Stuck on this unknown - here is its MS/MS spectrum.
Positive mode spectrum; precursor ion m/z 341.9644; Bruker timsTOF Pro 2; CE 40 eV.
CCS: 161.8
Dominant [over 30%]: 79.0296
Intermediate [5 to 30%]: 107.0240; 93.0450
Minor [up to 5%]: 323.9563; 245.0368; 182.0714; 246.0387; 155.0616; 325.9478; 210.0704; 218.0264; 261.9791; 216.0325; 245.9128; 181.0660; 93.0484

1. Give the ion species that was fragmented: [M+H]+
2. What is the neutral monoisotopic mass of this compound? 340.9567
3. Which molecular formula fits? C12H9BrClN3O2
4. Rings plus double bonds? 9
5. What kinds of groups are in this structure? amide; methoxy; benzene ring; aryl chloride; aryl bromide
6. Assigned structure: COc1c(Br)cc(Cl)cc1NC(=O)c1cnccn1
